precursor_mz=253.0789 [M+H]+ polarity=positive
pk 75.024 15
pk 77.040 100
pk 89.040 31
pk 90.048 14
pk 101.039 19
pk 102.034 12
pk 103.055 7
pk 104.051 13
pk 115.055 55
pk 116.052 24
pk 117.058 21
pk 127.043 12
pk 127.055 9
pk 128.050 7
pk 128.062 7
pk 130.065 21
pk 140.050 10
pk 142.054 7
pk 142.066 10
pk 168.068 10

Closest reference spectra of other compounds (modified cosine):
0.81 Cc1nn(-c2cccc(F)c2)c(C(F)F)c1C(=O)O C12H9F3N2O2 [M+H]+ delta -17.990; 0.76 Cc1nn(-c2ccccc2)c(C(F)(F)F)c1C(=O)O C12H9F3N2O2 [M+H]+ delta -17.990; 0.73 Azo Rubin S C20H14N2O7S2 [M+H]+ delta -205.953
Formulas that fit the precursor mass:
C15H12N2S (-2.0 ppm), C12H10F2N2O2 (+2.3 ppm), C9H14ClF5 (+4.8 ppm), C7H11ClF2N6 (+5.7 ppm); 20 CHNOPSFCl formulas within 10 ppm
State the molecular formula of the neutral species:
C12H10F2N2O2
Formula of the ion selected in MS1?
C12H11F2N2O2+
Determine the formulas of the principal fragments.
168.068 C11H8N2+; 142.066 C10H8N+; 140.050 C10H6N+
Deduced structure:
Cc1nn(-c2ccccc2)c(C(F)F)c1C(=O)O
Instrument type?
Bruker timsTOF Pro 2
Which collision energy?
60 eV
CCS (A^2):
150.5
